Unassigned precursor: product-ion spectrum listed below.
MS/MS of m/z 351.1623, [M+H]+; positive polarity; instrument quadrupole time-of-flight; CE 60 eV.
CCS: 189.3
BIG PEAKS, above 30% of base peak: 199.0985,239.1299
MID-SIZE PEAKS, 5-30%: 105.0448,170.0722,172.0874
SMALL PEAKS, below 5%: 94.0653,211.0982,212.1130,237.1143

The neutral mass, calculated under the [M+H]+ assumption, is 351.1623 - 1.0073 = 350.1550 Da.
Candidates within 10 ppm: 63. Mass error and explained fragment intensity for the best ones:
C17H20F2N4O2 -1.2 ppm, 100%
C20H19FN4O +2.1 ppm, 98%
C12H18N10O3 -3.7 ppm, 100%
The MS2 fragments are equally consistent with C20H19FN4O and with C12H18N10O3; C20H19FN4O is the formula (+2.1 ppm, RDBE 13).
Fragment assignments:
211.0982 C12H11N4+, loss of C8H9FO
172.0874 C10H10N3+, loss of C10H10FNO
105.0448 C6H5N2+, loss of C14H15FN2O
Explained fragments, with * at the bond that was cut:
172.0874 *c1cc(C)nc(-c2cccnc2)n1
Hence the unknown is Cc1cc(N2CCC(Oc3cccc(F)c3)C2)nc(-c2cccnc2)n1, corresponding to C20H19FN4O.
